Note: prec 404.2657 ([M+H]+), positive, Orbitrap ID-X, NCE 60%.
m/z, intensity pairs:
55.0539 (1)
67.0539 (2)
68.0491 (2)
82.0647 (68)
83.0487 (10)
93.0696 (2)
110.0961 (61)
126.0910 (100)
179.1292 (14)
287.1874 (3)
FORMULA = C21H33N5O3
SMILES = CC(C)(C)OC(=O)N1CCC(CC(=O)N2C3CCC2CC(n2cncn2)C3)CC1
